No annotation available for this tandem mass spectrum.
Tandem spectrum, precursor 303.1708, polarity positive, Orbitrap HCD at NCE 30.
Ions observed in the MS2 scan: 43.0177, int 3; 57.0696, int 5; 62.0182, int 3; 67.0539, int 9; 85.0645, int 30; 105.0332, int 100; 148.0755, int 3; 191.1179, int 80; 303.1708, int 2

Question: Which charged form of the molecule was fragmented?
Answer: [M+H]+
Question: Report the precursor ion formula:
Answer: C17H23N2O3+
Question: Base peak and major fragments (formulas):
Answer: 191.1179 C11H15N2O+, 105.0332 C7H5O+, 85.0645 C5H9O+, 67.0539 C5H7+, 57.0696 C4H9+
Question: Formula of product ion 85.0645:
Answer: C5H9O+
Question: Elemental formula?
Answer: C17H22N2O3
Question: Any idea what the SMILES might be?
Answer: O=C(c1ccccc1)N1CCN(C(=O)C2CCOCC2)CC1
Question: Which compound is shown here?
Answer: 1-benzoyl-4-(oxane-4-carbonyl)piperazine
